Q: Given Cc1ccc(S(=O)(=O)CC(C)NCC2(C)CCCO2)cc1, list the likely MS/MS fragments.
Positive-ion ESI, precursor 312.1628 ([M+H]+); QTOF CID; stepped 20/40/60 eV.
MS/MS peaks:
mz 91.0544 intens 1000 | mz 312.1634 intens 971 | mz 99.0808 intens 963 | mz 214.0902 intens 717 | mz 294.1525 intens 205 | mz 155.0170 intens 196 | mz 81.0698 intens 100 | mz 142.1236 intens 75 | mz 139.0218 intens 72 | mz 98.0966 intens 60 | mz 70.0652 intens 58 | mz 124.1126 intens 53 | mz 79.0545 intens 51 | mz 65.0388 intens 46 | mz 82.0652 intens 45 | mz 216.0870 intens 41 | mz 197.0649 intens 30 | mz 97.0888 intens 29 | mz 96.0813 intens 28 | mz 105.0698 intens 23
CCS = 175.4
